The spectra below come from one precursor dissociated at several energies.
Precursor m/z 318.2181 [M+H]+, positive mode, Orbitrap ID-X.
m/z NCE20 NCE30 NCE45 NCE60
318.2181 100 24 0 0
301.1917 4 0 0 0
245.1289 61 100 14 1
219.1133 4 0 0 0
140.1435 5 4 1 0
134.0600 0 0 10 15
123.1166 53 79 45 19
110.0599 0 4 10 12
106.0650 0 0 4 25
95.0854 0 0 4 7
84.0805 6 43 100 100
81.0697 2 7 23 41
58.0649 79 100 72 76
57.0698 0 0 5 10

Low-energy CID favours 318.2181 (C18H28N3O2+), whereas high-energy CID favours 84.0805 (C5H10N+).
Assign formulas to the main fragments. 245.1289 C14H17N2O2+; 134.0600 C8H8NO+; 123.1166 C9H15+; 110.0599 C6H8NO+; 106.0650 C7H8N+; 84.0805 C5H10N+; 81.0697 C6H9+; 58.0649 C3H8N+
Anyone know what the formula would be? C18H27N3O2
Elucidated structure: Cc1ccc(NC(=O)C(=O)NC2CC(C)(C)NC(C)(C)C2)cc1
